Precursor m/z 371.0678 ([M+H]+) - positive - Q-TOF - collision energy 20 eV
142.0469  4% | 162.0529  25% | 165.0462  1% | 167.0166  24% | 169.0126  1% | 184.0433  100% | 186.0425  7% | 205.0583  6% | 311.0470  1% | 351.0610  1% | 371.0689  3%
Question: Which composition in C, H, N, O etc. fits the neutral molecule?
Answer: C16H13F3N2O3S
Question: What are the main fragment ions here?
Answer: 205.0583 C8H8F3N2O+; 167.0166 C8H7O2S+; 162.0529 C7H7F3N+
Question: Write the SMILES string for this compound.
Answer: O=C(Nc1ccccc1C(F)(F)F)NC1CS(=O)(=O)c2ccccc21
